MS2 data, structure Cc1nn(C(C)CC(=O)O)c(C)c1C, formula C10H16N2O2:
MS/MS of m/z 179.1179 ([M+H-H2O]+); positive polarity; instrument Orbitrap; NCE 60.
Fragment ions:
strong (>30%): 41.0384 [C3H5+] 69.0331 [C4H5O+] 86.0032 111.0913 [C6H11N2+] 137.1070 [C8H13N2+]
medium (5-30%): 42.0336 81.0570
